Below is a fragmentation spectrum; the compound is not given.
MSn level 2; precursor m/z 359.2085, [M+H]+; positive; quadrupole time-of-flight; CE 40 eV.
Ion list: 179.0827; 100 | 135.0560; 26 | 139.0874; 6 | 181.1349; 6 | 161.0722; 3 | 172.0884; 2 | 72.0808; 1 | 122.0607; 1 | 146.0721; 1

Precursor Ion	C19H27N4O3+
Fragments	181.1349 C10H17N2O+, 179.0827 C9H11N2O2+, 161.0722 C9H9N2O+, 139.0874 C7H11N2O+, 135.0560 C7H7N2O+
Formula	C19H26N4O3
Groups	amide, pyrazole
Smiles	CC1Cc2c(C(=O)N(Cc3cc(C4CC4)on3)C(C)C)n[nH]c2C(C)O1
